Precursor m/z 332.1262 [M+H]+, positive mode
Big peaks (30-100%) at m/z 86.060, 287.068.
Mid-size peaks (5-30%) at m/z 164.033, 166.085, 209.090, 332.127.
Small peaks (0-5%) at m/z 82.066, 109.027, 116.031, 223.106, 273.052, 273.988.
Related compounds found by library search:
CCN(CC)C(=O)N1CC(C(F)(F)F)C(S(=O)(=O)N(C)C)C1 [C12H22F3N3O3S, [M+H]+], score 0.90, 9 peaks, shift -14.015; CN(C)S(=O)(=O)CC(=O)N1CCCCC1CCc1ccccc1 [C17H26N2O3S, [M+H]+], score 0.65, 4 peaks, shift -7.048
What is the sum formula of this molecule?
C11H20F3N3O3S
Precursor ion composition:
C11H21F3N3O3S+
What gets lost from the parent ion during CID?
C2H7N (dimethylamine or ethylamine) to 287.068
Please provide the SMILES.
CCN(C)C(=O)N1CC(C(F)(F)F)C(S(=O)(=O)N(C)C)C1
Which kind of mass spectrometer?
Bruker timsTOF Pro 2
Collision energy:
stepped 20/40/60 eV
